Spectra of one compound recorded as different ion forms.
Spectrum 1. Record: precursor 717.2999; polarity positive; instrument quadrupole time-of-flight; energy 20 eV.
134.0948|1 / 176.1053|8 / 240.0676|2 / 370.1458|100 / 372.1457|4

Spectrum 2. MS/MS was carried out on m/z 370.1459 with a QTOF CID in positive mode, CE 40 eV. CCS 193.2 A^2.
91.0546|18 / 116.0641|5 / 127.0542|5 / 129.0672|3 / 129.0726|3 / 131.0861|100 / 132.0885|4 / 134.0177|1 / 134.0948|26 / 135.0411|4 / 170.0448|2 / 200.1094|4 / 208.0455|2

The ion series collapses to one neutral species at 347.1553 from 717.2999 as [2M+Na]+; 347.1567 from 370.1459 as [M+Na]+.
Question: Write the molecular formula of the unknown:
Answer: C19H25NO3S
Question: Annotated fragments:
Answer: from the [2M+Na]+ precursor, 370.1458 C19H25NNaO3S+; 176.1053 C9H15NNaO+
Question: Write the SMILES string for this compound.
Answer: O=C(CS(=O)(=O)C1CCCc2ccccc21)NC(C1CC1)C1CC1
